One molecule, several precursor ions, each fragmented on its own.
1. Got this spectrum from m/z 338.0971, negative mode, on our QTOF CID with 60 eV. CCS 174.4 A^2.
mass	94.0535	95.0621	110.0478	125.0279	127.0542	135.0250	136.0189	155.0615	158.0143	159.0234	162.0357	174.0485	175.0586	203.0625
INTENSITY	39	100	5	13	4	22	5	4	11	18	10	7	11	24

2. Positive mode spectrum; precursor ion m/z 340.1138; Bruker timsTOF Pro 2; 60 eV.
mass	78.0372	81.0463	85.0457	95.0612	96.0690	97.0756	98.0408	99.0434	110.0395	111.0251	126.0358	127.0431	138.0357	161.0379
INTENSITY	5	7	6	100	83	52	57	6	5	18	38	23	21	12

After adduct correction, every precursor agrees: 339.1044 from 338.0971 as [M-H]-, 339.1065 from 340.1138 as [M+H]+.
formula: C15H18FN3O3S
fragments: from the [M+H]+ precursor, 138.0357 C7H5FNO+, 126.0358 C6H5FNO+, 98.0408 C5H5FN+, 97.0756 C5H9N2+, 96.0690 C5H8N2+
smiles: O=S(=O)(Nc1cc(F)ccc1OCC1CC1)c1c(C)n[nH]c1C
name: N-[2-(cyclopropylmethoxy)-5-fluorophenyl]-3,5-dimethyl-1H-pyrazole-4-sulfonamide
